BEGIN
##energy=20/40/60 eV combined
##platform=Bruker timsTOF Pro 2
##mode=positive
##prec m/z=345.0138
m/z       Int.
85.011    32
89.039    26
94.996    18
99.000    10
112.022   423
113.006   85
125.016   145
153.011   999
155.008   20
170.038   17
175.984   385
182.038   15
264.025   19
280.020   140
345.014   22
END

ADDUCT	[M+H]+
NEUTRAL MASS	344.0056
FORMULA	C13H13ClN2O3S2
GROUPS	amide; sulfonamide; benzene ring; thiophene; aryl chloride
SMILES	Cc1ccc(C(=O)NCc2ccc(S(N)(=O)=O)s2)c(Cl)c1
